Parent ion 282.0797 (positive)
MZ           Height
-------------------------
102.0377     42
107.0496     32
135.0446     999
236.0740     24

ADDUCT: [M+H]+
FORMULA: C13H15NO4S
DIAGNOSTIC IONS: 135.0446 = methylenedioxybenzyl or methoxybenzoyl
SMILES: COc1cccc(C(=O)NC2(C(=O)O)CCSC2)c1
INSTRUMENT: Bruker timsTOF Pro 2
COLLISION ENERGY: 20 eV
CCS: 160.4
